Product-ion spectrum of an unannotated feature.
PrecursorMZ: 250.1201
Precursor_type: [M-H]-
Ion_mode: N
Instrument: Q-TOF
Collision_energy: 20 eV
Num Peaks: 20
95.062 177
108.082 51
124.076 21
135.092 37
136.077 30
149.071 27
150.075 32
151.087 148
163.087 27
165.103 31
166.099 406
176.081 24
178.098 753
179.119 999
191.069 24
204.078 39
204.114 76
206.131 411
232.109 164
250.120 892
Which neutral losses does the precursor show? H2O (water) to 232.109, CO2 (carbon dioxide) to 206.131
Chemical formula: C12H17N3O3
Assigned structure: C1(N(C(=O)c2cnn(CC)c2)C(C)C(=O)O)CC1
